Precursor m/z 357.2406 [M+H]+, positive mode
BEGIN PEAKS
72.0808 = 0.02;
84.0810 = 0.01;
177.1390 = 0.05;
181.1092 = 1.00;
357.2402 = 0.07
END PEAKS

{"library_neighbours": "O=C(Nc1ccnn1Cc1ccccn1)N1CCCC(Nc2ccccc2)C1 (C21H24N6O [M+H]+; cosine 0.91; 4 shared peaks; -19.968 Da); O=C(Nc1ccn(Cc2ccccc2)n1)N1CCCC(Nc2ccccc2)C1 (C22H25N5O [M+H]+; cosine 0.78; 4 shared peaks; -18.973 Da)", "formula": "C19H28N6O", "fragments": "181.1092 C8H13N4O+, 177.1390 C11H17N2+", "rdbe": "9", "smiles": "CN(C)CCn1ccc(NC(=O)N2CCCC(Nc3ccccc3)C2)n1", "instrument": "Bruker timsTOF Pro 2", "collision_energy": "20 eV", "ccs": "184.2"}
